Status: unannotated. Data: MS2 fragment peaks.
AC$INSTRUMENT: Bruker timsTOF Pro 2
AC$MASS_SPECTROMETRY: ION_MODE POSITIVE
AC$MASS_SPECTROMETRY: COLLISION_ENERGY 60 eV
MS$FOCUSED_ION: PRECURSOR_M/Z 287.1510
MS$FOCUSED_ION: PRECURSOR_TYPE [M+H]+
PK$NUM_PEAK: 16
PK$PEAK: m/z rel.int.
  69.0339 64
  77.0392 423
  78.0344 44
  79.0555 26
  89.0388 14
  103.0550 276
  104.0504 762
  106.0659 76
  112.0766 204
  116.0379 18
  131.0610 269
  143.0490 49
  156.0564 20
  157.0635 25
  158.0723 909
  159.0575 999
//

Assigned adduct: [M+H]+. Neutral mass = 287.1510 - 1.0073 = 286.1437 Da.
Mass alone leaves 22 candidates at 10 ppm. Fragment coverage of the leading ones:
C8H18N10S +0.2 ppm, 70%
C15H18N4O2 +2.6 ppm, 76%
C8H15FN10O +8.0 ppm, 76%
Result: C15H18N4O2 (+2.6 ppm, RDBE 9). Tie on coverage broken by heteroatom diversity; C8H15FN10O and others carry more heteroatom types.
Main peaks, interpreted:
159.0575 C9H7N2O+, loss of C6H12N2O
158.0723 C9H8N3+, loss of C6H11NO2
131.0610 C8H7N2+, loss of C7H12N2O2
112.0766 C6H10NO+, loss of C9H9N3O
77.0392 C6H5+, loss of C9H14N4O2; phenyl
Portions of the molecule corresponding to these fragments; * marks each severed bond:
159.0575 *C(=O)c1n[nH]c2ccc(C)cc12
131.0610 *c1n[nH]c2ccc(C)cc12
112.0766 *CCNC(=O)C1CC1
Result: N-[2-(cyclopropylformamido)ethyl]-5-methyl-1H-indazole-3-carboxamide | C15H18N4O2 | c12cc(C)ccc1[nH]nc2C(=O)NCCNC(=O)C1CC1
